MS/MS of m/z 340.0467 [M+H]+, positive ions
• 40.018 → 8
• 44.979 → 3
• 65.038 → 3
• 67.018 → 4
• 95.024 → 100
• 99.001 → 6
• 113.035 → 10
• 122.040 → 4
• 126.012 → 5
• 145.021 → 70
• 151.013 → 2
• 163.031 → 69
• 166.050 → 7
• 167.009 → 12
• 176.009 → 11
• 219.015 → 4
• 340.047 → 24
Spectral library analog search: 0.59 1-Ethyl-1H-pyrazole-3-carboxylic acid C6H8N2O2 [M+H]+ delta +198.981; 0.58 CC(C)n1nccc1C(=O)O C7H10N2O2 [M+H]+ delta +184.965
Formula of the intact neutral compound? C13H8F3N5OS
Fragmentation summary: 145.021 C5H3F2N2O+; 95.024 C4H3N2O+
RDBE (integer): 11
Functional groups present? amide, benzene ring, pyrazole, aryl fluoride
Canonical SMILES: O=C(Nc1nc(-c2ccc(F)cc2)ns1)c1ccn(C(F)F)n1
Instrument: Orbitrap ID-X, MSn scans merged into one pseudo-MS2
CE: merged NCE 20/40/45/60
